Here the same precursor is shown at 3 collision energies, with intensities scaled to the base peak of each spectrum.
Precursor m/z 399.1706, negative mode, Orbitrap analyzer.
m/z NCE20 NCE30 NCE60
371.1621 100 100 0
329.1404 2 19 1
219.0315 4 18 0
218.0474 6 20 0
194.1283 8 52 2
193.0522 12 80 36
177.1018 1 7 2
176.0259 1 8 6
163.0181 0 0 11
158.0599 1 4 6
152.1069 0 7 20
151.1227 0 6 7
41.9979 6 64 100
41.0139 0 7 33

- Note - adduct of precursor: [M-H]-
- Base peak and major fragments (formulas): 41.9979 CNO-
- Write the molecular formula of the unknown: C20H25ClN6O
- What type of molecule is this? Indoles and derivatives / Indoles
- Enter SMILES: O=C(CC1(Cn2cnnn2)CCCCC1)NCCc1c[nH]c2ccc(Cl)cc12
